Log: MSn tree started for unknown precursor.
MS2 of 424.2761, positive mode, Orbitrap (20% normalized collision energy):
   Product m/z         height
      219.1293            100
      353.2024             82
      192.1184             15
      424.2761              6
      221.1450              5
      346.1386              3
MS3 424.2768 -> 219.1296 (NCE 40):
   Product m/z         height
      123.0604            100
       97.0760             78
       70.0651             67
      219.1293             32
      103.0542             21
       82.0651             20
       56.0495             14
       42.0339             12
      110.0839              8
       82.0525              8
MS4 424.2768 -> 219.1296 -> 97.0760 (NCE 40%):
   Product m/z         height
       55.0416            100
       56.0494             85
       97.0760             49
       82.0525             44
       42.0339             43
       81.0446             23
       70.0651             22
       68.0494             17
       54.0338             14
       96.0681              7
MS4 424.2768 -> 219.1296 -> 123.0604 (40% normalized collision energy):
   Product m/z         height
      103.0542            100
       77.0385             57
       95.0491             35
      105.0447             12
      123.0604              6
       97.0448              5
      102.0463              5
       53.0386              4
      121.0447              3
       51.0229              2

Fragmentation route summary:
C26H35FN3O+ -(C13H19NO)-> C13H16FN2+ -(C8H7F)-> C5H9N2+
C26H35FN3O+ -(C13H19NO)-> C13H16FN2+ -(C5H8N2)-> C8H8F+
1. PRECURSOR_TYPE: [M+H]+
2. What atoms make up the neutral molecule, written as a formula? C26H34FN3O
3. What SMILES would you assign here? CC(CN1CCN(CC(c2ccc(F)cc2)N2CCCC2)CC1)C(=O)c1ccccc1
